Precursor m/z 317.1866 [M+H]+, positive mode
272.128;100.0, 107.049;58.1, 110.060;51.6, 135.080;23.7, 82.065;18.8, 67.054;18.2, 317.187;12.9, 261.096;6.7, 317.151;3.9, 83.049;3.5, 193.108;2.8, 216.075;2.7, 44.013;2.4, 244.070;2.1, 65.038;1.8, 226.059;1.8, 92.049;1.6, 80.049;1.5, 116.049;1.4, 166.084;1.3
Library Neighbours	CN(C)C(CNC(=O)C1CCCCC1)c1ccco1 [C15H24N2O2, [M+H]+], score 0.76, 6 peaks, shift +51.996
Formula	C18H24N2O3
Fragments	272.128 C16H18NO3+, 135.080 C9H11O+, 110.060 C6H8NO+, 107.049 C7H7O+, 82.065 C5H8N+
Neutral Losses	C2H7N (dimethylamine or ethylamine) to 272.128
Rdbe	8
Smiles	CCOc1ccc(CC(=O)NCC(c2ccco2)N(C)C)cc1
Instrument	Orbitrap ID-X
Collision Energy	stepped or merged NCE 15/20/60
